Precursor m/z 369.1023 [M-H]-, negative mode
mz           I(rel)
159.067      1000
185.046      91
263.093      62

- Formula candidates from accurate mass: C21H14F4N2 (+0.7 ppm), C18H18N4O3S (-1.0 ppm), C17H22O7S (+2.6 ppm), C15H24F2O4S2 (+3.2 ppm), C13H22O12 (-4.2 ppm); 62 CHNOPSFCl formulas within 5 ppm
- What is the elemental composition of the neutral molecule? C18H18N4O3S
- Assign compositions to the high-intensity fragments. 263.093 C15H11N4O-; 185.046 C9H5N4O-; 159.067 C8H7N4-
- Proposed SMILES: CC(C)S(=O)(=O)c1ccccc1C(=O)Nc1cccc(-c2ncn[nH]2)c1
- MS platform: Orbitrap ID-X
- Which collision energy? 30% (normalized)
